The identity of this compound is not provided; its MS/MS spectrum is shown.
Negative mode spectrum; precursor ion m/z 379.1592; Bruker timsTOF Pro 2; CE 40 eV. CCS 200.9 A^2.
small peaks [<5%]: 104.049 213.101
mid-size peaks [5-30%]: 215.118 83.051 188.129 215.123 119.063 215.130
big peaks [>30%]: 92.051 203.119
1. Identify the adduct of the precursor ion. [M-H]-
2. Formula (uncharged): C21H21FN4O2
3. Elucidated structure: O=C(Nc1ccccc1)C1CCCN(Cc2nc(-c3ccc(F)cc3)no2)C1
